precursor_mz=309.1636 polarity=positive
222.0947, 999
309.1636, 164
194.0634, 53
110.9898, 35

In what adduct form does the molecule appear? [M+H]+. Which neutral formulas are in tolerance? C14H18F2N6 (+0.7 ppm), C16H24N2O2S (+1.5 ppm), C13H25FN2O3S (-2.2 ppm), C21H21FO (-4.3 ppm), C11H25ClN6S (+4.3 ppm); 14 CHNOPSFCl formulas within 5 ppm. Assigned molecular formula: C16H24N2O2S. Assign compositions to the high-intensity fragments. 222.0947 C12H16NOS+, 194.0634 C10H12NOS+, 110.9898 C5H3OS+. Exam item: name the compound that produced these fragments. 4-{2-[1-(THIOPHENE-3-CARBONYL)PIPERIDIN-2-YL]ETHYL}MORPHOLINE. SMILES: O=C(c1ccsc1)N1CCCCC1CCN1CCOCC1. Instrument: Orbitrap ID-X. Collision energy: 30% (normalized).
